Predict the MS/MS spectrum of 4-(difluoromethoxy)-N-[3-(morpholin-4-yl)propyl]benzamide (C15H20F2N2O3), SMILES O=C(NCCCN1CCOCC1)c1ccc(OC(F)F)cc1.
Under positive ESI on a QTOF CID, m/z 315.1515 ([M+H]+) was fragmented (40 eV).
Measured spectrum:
121.029 68 | 171.026 999 | 228.084 206
CCS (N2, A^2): 173.1
